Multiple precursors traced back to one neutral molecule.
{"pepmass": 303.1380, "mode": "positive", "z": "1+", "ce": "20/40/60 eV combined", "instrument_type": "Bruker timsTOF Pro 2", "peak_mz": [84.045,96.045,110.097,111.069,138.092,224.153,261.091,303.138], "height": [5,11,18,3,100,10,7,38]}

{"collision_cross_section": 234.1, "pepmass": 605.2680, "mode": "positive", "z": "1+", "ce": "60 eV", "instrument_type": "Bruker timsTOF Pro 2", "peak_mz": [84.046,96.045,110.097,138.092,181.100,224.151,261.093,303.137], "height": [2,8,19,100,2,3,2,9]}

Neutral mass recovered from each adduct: 302.1307 from 303.1380 as [M+H]+; 302.1304 from 605.2680 as [2M+H]+.
formula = C13H22N2O4S
fragments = from the [M+H]+ precursor, 261.091 C10H17N2O4S+, 224.153 C12H20N2O2+, 138.092 C8H12NO+, 110.097 C7H12N+, 96.045 C5H6NO+
smiles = S(C)(=O)(=O)C(C)(C)C(=O)NC1CC(=O)N(C2CC2C)C1
